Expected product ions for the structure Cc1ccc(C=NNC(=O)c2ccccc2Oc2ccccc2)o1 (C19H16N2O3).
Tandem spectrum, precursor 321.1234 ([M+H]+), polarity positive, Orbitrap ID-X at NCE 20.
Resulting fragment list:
- Major (> 30 %): 197.0598 321.1234
- Moderate (5–30 %): 303.1131
- Minor (≤ 5 %): 108.0444 125.0709 239.0817
